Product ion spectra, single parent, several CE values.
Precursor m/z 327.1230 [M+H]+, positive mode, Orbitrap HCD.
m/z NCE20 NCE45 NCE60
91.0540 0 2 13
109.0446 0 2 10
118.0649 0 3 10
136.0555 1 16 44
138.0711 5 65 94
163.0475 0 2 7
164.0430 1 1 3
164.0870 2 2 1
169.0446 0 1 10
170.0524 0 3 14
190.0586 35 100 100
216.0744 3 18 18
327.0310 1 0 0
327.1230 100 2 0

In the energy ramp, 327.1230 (C15H15F4N4+) starts as the base peak and 190.0586 (C7H7F3N3+) ends as it.
formula: C15H14F4N4
smiles: Fc1ccc(N2CCN(c3nccc(C(F)(F)F)n3)CC2)cc1
